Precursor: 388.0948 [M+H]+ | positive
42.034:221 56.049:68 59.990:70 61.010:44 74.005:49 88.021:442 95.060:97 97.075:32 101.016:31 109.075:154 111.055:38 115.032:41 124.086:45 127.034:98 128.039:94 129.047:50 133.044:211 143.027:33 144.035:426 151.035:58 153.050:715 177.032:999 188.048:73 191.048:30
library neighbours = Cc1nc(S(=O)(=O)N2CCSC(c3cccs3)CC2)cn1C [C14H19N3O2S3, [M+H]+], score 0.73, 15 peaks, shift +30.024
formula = C16H19F2N3O2S2
smiles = Cc1nc(S(=O)(=O)N2CCSC(c3cc(F)ccc3F)CC2)cn1C
instrument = Orbitrap ID-X
collision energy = NCE 60%
